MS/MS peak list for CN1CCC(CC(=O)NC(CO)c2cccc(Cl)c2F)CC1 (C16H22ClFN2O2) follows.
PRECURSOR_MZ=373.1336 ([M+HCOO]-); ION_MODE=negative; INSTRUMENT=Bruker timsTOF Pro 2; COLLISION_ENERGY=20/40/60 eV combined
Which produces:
> 297.118, 999
> 327.129, 155
> 277.112, 89
> 164.999, 87
> 144.045, 32
> 261.141, 28
> 307.122, 28
> 138.092, 24
CCS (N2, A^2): 189.5
